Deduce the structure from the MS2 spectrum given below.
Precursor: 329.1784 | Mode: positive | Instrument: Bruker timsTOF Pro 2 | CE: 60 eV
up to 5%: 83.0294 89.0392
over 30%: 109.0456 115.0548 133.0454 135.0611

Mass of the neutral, [M+H]+ basis: 329.1784 - 1.0073 = 328.1711 Da
Mass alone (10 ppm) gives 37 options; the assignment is C18H21FN4O, error +3.6 ppm, RDBE 10.
Peak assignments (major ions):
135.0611 C9H8F+, loss of C9H14N4O
133.0454 C9H6F+, loss of C9H16N4O
109.0456 C7H6F+, loss of C11H16N4O; fluorobenzyl
Parts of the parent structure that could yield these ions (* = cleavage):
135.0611 *C1(c2ccc(F)cc2)CC1
133.0454 *C1(c2ccc(F)cc2)CC1
Best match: 1-[1-(4-fluorophenyl)cyclopropanecarbonyl]-3-[(1H-1,2,4-triazol-1-yl)methyl]piperidine (C18H21FN4O), SMILES O=C(N1CCCC(Cn2cncn2)C1)C1(c2ccc(F)cc2)CC1
